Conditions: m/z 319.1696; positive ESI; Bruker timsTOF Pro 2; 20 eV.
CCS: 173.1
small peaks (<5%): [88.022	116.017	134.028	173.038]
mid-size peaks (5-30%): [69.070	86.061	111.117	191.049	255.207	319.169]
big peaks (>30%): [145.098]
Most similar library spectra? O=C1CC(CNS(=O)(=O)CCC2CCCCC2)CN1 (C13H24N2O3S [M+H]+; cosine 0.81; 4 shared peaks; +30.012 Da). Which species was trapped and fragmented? [M+H]+. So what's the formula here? C14H26N2O4S. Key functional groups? amide, sulfonamide, morpholine. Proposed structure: CNC(=O)C1CN(S(=O)(=O)C2CC(C)CC(C)C2)CCO1.
